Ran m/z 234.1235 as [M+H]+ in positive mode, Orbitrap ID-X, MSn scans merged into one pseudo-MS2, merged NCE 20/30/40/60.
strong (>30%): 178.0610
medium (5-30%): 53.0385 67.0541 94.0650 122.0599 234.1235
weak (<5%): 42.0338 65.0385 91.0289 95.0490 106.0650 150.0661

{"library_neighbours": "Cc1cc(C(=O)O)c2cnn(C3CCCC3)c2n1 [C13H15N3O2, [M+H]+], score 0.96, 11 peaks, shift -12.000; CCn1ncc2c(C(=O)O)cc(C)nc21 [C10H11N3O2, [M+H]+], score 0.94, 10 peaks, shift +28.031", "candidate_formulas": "C12H15N3O2 (-0.9 ppm), C7H16ClN7 (+2.8 ppm), C7H15F4N3O (+4.7 ppm)", "formula": "C12H15N3O2", "fragments": "178.0610 C8H8N3O2+, 150.0661 C7H8N3O+", "rdbe": "7", "smiles": "c12cnn(C(C)CC)c1nc(C)cc2C(=O)O"}
